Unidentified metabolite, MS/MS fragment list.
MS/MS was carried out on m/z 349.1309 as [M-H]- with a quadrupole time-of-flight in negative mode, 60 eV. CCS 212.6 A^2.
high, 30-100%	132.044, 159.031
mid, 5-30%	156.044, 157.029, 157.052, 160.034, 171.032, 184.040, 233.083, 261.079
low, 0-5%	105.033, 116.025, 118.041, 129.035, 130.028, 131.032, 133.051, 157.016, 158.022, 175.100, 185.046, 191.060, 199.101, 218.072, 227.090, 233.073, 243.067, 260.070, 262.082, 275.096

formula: C19H18N4O3
groups: lactone, amide, benzene ring, pyridine, pyrazole
name: 1-oxo-N-[1-(propan-2-yl)-1H-pyrazolo[3,4-b]pyridin-5-yl]-3,4-dihydro-1H-2-benzopyran-3-carboxamide
smiles: CC(C)n1ncc2cc(NC(=O)C3Cc4ccccc4C(=O)O3)cnc21
